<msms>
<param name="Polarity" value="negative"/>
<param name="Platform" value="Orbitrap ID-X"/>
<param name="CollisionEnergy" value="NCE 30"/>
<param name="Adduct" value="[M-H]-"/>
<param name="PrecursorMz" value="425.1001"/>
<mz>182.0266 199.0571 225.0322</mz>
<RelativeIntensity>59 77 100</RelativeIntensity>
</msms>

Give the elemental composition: C22H22N2O3S2
SMILES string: NS(=O)(=O)c1ccc(CCNC(=O)C(Sc2ccccc2)c2ccccc2)cc1
